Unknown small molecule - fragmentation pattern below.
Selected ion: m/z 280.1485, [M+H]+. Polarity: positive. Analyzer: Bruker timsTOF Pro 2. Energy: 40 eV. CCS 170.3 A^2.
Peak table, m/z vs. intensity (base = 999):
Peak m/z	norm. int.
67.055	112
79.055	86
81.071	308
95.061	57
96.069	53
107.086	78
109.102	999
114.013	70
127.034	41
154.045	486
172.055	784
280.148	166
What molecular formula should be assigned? C14H21N3OS. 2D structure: n1nc(CO)n(C2CC2)c1SCC12CCC(CC1)C2.
